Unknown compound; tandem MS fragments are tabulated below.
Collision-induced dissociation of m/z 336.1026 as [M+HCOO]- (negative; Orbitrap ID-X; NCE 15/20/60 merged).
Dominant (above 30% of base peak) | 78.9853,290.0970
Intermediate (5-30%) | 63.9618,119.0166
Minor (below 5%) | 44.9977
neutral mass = 291.1041
precursor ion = C15H18N3O4S-
fragments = 290.0970 C14H16N3O2S-; 78.9853 CH3O2S-; 63.9618 O2S-
neutral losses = CH2O2 (formic acid from the adduct) to 290.0970
formula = C14H17N3O2S
rdbe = 8
groups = sulfone; benzene ring; pyrimidine
smiles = c12ccc(C)cc1c(NCC1(S(C)(=O)=O)CC1)ncn2
